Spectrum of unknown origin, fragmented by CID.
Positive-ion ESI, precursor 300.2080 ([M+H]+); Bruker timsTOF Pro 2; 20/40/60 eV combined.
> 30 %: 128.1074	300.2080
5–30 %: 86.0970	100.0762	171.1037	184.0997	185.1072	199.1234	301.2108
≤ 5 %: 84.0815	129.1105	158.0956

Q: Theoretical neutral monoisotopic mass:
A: 299.1998
Q: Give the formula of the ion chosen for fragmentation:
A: C18H26N3O+
Q: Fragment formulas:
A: 199.1234 C13H15N2+, 128.1074 C7H14NO+, 100.0762 C5H10NO+
Q: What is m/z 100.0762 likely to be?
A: C5H10NO+
Q: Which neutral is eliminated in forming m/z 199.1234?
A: C5H11NO
Q: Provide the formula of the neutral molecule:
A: C18H25N3O
Q: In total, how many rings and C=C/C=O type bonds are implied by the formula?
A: 8
Q: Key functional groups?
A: tertiary amine, aniline nitrogen, benzene ring, pyridine
Q: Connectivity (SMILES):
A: CCc1cc(NCCN2CCCOCC2)c2ccccc2n1
